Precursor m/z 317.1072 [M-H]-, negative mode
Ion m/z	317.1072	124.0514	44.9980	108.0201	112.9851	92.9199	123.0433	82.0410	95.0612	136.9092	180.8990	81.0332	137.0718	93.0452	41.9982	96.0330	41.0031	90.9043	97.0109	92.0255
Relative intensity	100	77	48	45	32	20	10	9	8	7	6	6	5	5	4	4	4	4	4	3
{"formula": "C15H18N4O2S", "diagnostic_ions": "41.9982 = cyanate", "rdbe": "9", "smiles": "CC(=O)Nc1cnn(C2CCN(C(=O)c3cc(C)cs3)C2)c1", "instrument": "Orbitrap ID-X, MSn scans merged into one pseudo-MS2", "collision_energy": "stepped or merged NCE 20/30/40/60"}
